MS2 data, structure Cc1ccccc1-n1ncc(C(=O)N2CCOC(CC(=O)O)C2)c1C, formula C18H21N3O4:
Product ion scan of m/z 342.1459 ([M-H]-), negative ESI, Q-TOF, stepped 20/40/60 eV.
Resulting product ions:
| No. | Ion m/z | Abund |
| --- | --- | --- |
| 1 | 106.066 | 25 |
| 2 | 130.066 | 4 |
| 3 | 171.093 | 99 |
| 4 | 191.084 | 8 |
| 5 | 197.070 | 4 |
| 6 | 215.082 | 100 |
| 7 | 258.127 | 11 |
| 8 | 298.154 | 42 |
| 9 | 342.146 | 100 |
